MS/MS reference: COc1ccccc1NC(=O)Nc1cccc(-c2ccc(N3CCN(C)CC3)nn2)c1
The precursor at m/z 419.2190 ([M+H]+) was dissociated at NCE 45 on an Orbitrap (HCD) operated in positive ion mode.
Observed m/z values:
419.2185 | 5
362.1602 | 2
296.1505 | 100
280.1320 | 5
270.1712 | 3
265.1085 | 11
239.0928 | 50
150.1024 | 15
124.0755 | 13
109.0521 | 2
97.0759 | 13
84.0807 | 5
70.0650 | 3
